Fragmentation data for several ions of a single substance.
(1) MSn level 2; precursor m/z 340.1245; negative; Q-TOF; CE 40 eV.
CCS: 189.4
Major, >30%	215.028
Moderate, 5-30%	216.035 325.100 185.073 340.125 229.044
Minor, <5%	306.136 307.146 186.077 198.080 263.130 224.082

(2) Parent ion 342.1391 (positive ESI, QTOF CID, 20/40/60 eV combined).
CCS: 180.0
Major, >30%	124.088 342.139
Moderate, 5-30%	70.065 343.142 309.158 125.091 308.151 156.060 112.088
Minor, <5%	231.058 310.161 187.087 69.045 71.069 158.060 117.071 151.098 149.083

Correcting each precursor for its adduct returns 341.1318 from 340.1245 as [M-H]-; 341.1318 from 342.1391 as [M+H]+.
FORMULA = C17H19N5OS
FRAGMENTS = from the [M-H]- precursor, 325.100 C16H15N5OS-; 229.044 C12H9N2OS-; 215.028 C11H7N2OS-; 185.073 C11H9N2O-
SMILES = CCc1nnc(CSc2nc(=O)c(C)c(-c3ccccc3)[nH]2)n1C
